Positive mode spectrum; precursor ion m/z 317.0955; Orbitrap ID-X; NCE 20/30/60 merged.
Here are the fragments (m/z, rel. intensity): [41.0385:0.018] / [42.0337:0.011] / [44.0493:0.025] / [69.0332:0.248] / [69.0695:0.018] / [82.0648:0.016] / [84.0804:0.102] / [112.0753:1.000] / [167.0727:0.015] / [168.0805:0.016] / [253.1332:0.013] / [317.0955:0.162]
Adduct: [M+H]+
Formula: C16H16N2O3S
Smiles: c12cccc3cccc(c13)N(CCN1CCCC1=O)S2(=O)=O
